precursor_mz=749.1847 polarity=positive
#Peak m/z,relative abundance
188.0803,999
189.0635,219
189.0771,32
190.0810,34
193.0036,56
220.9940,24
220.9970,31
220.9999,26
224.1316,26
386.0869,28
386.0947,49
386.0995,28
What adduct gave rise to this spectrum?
[2M+Na]+
What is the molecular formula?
C17H18ClN3O4
Identify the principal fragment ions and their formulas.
188.0803 C8H11N3NaO+
Groups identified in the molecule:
carboxylic acid, amide, methoxy, benzene ring, pyrazole, aryl chloride
Enter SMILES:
COc1ccc(C(NC(=O)c2cc(C3CC3)n(C)n2)C(=O)O)cc1Cl
Record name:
2-(3-chloro-4-methoxyphenyl)-2-[(5-cyclopropyl-1-methyl-1H-pyrazol-3-yl)formamido]acetic acid
Instrument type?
Bruker timsTOF Pro 2
Collision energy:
60 eV
CCS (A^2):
272.7
